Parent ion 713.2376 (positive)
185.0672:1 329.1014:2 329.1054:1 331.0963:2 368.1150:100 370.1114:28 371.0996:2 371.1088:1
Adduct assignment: [2M+Na]+. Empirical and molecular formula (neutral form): C18H20ClN3O2. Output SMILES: c1cc(Cl)cc(CN(C)C(=O)CNc2cc(C(N)=O)ccc2C)c1. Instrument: Bruker timsTOF Pro 2. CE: 60 eV. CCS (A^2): 250.0.
